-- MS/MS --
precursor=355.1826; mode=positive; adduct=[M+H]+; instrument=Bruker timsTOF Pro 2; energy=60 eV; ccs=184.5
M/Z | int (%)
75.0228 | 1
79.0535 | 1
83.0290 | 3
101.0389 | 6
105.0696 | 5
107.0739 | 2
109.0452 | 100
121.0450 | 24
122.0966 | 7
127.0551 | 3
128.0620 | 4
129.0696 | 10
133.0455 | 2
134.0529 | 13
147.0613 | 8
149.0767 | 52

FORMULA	C21H23FN2O2
SMILES	Cc1cccc(C)c1NC(=O)CNC(=O)C1(c2cccc(F)c2)CCC1
